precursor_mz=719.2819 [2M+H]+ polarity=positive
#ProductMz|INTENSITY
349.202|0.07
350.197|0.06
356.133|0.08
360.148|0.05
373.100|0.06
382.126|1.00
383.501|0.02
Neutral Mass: 359.1369
Formula: C19H21NO6
Instrument: Bruker timsTOF Pro 2
Collision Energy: 40 eV
Ccs: 250.0
